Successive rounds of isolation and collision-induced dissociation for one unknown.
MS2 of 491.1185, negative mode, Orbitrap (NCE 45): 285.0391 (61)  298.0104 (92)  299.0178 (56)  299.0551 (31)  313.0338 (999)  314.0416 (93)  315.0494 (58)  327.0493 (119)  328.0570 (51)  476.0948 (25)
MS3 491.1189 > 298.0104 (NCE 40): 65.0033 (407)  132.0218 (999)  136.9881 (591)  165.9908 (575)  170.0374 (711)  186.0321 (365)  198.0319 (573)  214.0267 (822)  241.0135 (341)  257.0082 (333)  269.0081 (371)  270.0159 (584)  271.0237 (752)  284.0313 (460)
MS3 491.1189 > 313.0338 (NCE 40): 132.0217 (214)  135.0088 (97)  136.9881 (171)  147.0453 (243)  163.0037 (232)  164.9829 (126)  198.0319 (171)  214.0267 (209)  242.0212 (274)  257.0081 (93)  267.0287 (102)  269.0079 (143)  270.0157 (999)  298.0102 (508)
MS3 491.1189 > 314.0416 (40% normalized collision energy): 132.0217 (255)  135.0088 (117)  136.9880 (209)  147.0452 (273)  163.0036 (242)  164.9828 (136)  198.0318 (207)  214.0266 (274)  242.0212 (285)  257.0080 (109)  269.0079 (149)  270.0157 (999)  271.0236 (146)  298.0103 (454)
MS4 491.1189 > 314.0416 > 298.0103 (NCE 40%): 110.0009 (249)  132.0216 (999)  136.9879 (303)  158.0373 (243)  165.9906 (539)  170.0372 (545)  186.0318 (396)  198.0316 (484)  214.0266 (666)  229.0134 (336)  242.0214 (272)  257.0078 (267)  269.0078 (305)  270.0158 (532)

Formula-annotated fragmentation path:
C23H23O12- -(C7H14O5)-> C16H9O7-
C23H23O12- -(C7H13O5)-> C16H10O7- -(CH4)-> C15H6O7-
Q: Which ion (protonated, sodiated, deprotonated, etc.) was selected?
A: [M-H]-
Q: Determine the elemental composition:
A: C23H24O12
Q: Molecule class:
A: Flavonoid glycosides
Q: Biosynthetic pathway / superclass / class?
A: Shikimates and Phenylpropanoids; Flavonoids; Flavones
Q: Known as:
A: jaceoside
Q: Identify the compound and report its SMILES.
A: COc1cc(-c2cc(=O)c3c(O)c(OC)c(OC4OC(CO)C(O)C(O)C4O)cc3o2)ccc1O
